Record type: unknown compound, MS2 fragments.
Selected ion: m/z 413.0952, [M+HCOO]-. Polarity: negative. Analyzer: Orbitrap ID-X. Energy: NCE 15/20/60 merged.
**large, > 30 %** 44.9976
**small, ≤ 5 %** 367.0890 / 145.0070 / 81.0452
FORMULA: C15H20N4O3S2
SMILES: Cn1ccnc1S(=O)(=O)C1CCN(C(=O)NCc2cccs2)CC1
